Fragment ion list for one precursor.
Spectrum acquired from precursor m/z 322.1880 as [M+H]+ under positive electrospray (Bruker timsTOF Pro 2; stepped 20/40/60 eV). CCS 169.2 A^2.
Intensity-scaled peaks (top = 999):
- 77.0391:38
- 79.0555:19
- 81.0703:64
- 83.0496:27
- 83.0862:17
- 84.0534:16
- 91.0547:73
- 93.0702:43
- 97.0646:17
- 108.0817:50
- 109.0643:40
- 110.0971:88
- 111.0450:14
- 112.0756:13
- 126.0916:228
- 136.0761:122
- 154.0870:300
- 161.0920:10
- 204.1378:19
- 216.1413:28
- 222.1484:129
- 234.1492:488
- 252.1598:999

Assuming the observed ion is [M+H]+, M is 322.1880 - 1.0073 = 321.1807 Da.
16 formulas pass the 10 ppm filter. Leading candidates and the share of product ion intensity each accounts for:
C12H24FN5O4 -1.6 ppm, 91%
C15H23N5O3 +2.0 ppm, 98%
C9H24N9O2P +5.2 ppm, 98%
Fragment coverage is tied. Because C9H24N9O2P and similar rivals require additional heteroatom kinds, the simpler C15H23N5O3 is chosen (+2.0 ppm; RDBE 7).
Peak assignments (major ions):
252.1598 C14H22NO3+, loss of CH2N4
234.1492 C14H20NO2+, loss of CH4N4O
222.1484 C13H20NO2+, loss of C2H4N4O
154.0870 C8H12NO2+, loss of C7H12N4O
126.0916 C7H12NO+, loss of C8H12N4O2
Give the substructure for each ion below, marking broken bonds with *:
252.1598 *C1(CC(=O)N2CCC3CCC(O)C32)CCOCC1
234.1492 *C1CCC2CCN(C(=O)CC3(*)CCOCC3)C12
154.0870 *C(=O)N1CCC2CCC(O)C21
126.0916 *N1CCC2CCC(O)C21
Output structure O=C(CC1(n2cnnn2)CCOCC1)N1CCC2CCC(O)C21, formula C15H23N5O3.
